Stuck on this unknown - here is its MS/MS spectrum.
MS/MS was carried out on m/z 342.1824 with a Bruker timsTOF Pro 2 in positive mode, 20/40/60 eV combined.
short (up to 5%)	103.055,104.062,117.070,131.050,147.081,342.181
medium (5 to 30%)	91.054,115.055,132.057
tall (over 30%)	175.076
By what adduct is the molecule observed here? [M+H]+. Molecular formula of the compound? C19H23N3O3. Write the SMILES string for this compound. COc1ccc(C(=O)N2CCCC(c3nc(C)no3)C2)cc1C1CC1.
